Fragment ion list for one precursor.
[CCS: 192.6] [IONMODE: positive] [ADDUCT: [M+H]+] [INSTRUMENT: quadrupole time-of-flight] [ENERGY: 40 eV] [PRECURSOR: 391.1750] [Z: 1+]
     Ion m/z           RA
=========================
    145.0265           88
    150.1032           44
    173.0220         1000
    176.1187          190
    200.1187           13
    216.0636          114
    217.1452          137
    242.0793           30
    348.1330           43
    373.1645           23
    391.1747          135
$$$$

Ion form [M+H]+; neutral M computed as 391.1750 - 1.0073 = 390.1677.
112 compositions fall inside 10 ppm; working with C20H21F3N4O (+2.5 ppm; RDBE 11).
Proposed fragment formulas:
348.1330 C18H17F3N3O+, loss of C2H5N
217.1452 C12H17N4+, loss of C8H5F3O
216.0636 C10H9F3NO+, loss of C10H13N3
176.1187 C10H14N3+, loss of C10H8F3NO
173.0220 C8H4F3O+, loss of C12H18N4
145.0265 C7H4F3+, loss of C13H18N4O
Portions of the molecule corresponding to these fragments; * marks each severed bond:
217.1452 *N1CCN(c2ncc3c(n2)CCCC3)CC1
173.0220 *C(=O)c1ccc(C(F)(F)F)cc1
145.0265 *c1ccc(C(F)(F)F)cc1
Which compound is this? 2-{4-[4-(trifluoromethyl)benzoyl]piperazin-1-yl}-5,6,7,8-tetrahydroquinazoline, C20H21F3N4O, SMILES O=C(c1ccc(C(F)(F)F)cc1)N1CCN(c2ncc3c(n2)CCCC3)CC1.
